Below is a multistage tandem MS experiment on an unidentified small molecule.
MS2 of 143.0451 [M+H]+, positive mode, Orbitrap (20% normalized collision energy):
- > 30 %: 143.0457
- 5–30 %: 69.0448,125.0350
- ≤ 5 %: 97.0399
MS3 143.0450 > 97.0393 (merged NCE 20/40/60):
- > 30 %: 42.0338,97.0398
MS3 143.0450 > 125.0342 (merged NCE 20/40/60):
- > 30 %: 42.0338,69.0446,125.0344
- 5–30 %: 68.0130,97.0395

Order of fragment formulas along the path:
C5H7N2O3+ -(CH2O2)-> C4H5N2O+
C5H7N2O3+ -(H2O)-> C5H5N2O2+
{"formula": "C5H6N2O3", "smiles": "[nH]1c(C(=O)O)cn(C)c1=O"}
